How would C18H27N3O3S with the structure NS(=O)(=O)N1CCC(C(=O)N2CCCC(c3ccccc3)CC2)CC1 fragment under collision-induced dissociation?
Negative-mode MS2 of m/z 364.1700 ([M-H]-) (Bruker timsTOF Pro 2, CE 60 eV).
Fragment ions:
BIG PEAKS [> 30 %]:
78.974 [HNO2S-],77.966 [NO2S-]
MID-SIZE PEAKS [5–30 %]:
94.992 [H3N2O2S-],79.981 [H2NO2S-],63.962 [O2S-]
